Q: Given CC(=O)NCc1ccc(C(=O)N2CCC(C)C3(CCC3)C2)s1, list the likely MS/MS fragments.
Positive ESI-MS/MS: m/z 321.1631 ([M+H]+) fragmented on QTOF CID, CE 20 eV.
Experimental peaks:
strong (>30%): 250.1269 262.1266 321.1635
medium (5-30%): 97.0111 234.1325
weak (<5%): 138.1288 182.0280
Collision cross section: 177.6
